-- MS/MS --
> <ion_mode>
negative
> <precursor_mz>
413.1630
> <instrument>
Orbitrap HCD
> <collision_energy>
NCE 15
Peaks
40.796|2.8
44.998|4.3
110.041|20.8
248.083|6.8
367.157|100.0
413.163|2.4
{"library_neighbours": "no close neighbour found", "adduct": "[M+HCOO]-", "neutral_mass": "368.1649", "formula": "C20H21FN4O2", "smiles": "c12ccccc1N(C(=O)N1CCC(NC(=O)Nc3ccc(F)cc3)C1)CC2"}
